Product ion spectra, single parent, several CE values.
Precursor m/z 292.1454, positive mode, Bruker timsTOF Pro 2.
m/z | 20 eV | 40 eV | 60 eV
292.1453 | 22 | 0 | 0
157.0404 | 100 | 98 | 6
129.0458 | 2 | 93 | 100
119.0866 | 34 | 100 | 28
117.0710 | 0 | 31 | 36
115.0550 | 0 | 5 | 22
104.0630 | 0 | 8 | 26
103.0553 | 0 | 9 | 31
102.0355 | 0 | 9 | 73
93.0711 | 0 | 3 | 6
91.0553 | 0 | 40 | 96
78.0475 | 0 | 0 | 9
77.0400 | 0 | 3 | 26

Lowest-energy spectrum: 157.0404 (C9H5N2O+) on top. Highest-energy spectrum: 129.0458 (C8H5N2+) on top.
Question: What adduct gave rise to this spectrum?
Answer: [M+H]+
Question: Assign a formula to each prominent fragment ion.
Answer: 157.0404 C9H5N2O+; 129.0458 C8H5N2+; 119.0866 C9H11+; 117.0710 C9H9+; 115.0550 C9H7+; 104.0630 C8H8+; 103.0553 C8H7+; 91.0553 C7H7+
Question: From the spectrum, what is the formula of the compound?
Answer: C18H17N3O
Question: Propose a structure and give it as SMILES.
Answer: Cc1ccc(CCNC(=O)c2ccc3nccnc3c2)cc1
